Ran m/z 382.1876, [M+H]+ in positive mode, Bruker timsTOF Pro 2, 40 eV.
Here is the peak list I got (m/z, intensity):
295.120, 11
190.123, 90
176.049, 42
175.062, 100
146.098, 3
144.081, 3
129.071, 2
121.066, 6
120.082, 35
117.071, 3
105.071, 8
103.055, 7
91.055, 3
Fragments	295.120 C16H15N4O2+; 190.123 C12H16NO+; 175.062 C8H7N4O+; 120.082 C8H10N+; 105.071 C8H9+
Diagnostic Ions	91.055 = benzyl/tropylium
Formula	C20H23N5O3
Rdbe	12
Smiles	Cn1ncc2c(O)c(C(=O)NC(CN3CCOCC3)c3ccccc3)cnc21
